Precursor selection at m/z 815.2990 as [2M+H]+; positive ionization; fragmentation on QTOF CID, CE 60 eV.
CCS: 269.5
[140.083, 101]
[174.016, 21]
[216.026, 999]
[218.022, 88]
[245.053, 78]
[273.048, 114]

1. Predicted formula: C18H25N5O2S2
2. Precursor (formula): C36H51N10O4S4+
3. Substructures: amide; thioether; benzene ring
4. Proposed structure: Cc1cc(C)c(NC(=O)CNC(=O)CSc2nnc(NC(C)C)s2)c(C)c1
